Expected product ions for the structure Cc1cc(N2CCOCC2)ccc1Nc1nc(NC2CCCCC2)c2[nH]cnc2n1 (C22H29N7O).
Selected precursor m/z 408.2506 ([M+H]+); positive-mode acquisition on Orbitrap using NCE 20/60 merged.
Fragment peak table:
-----
#1 408.2507 : 100 [C22H30N7O+]
#2 326.1727 : 61 [C16H20N7O+]
#3 311.1493 : 11 [C15H17N7O+]
#4 309.1463 : 9 [C16H17N6O+]
#5 239.1043 : 11 [C12H11N6+]
#6 202.1103 : 8
#7 192.1258 : 8 [C11H16N2O+]
#8 177.1151 : 99 [C11H15NO+]
#9 176.1073 : 54 [C11H14NO+]
#10 119.0730 : 21 [C8H9N+]
#11 109.0508 : 9
#12 55.0542 : 15 [C4H7+]
-----
